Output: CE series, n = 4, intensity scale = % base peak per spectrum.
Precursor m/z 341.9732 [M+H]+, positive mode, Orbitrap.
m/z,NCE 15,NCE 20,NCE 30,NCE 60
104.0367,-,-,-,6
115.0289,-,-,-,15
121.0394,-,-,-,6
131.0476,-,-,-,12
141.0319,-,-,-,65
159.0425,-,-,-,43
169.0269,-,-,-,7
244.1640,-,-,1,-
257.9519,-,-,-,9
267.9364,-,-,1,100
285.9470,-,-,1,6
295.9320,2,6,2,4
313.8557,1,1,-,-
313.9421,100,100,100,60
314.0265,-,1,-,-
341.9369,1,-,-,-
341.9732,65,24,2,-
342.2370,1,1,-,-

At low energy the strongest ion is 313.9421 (C9H5IN3O2+), but at high energy 267.9364 (C8H3IN3+) outgrows it.
Product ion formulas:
313.9421 C9H5IN3O2+; 267.9364 C8H3IN3+; 159.0425 C8H5N3O+; 141.0319 C8H3N3+
What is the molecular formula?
C11H8IN3O2
SMILES:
CCOC(=O)c1nc2c(C#N)cccn2c1I
